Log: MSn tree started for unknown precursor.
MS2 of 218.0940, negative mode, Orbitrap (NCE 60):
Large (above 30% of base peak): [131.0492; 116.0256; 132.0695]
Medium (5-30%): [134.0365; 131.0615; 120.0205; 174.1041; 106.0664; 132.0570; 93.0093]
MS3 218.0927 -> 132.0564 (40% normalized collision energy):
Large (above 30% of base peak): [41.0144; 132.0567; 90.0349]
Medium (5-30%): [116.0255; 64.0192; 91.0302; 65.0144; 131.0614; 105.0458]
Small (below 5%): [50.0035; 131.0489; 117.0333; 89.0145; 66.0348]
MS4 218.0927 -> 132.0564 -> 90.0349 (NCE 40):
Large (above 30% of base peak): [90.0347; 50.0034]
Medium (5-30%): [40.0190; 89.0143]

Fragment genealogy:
C11H12N3O2- -(C4H6O2)-> C7H6N3- -(CH2N2)-> C6H4N-
Question: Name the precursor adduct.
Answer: [M-H]-
Question: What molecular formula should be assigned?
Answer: C11H13N3O2
Question: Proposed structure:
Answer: c1c(C)nc2c(cnn2C(C)C)c1C(=O)O
